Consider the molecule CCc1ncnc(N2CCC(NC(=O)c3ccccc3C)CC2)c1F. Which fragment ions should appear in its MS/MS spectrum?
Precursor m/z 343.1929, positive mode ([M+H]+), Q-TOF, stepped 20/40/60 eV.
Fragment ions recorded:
119.0495 / 100 (C8H7O+); 343.1934 / 72 (C19H24FN4O+); 91.0545 / 35 (C7H7+); 154.0778 / 23 (C7H9FN3+); 142.0779 / 5 (C6H9FN3+); 208.1248 / 4 (C11H15FN3+); 139.0544 / 3; 127.0585 / 2; 202.1229 / 2 (C13H16NO+)
